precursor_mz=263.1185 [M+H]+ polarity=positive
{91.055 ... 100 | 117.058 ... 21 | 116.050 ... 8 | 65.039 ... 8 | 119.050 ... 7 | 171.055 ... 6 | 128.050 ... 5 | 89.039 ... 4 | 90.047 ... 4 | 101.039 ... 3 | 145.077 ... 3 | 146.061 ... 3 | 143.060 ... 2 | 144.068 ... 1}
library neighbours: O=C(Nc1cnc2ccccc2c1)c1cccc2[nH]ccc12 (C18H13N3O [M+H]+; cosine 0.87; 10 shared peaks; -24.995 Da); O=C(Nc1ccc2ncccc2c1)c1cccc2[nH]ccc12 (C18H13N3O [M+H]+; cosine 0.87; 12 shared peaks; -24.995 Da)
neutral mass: 262.1106
formula: C17H14N2O
precursor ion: C17H15N2O+
groups: amide; benzene ring; pyridine
smiles: Cc1cccc(C(=O)Nc2cnc3ccccc3c2)c1
instrument: Bruker timsTOF Pro 2
collision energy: 60 eV
ccs: 165.6
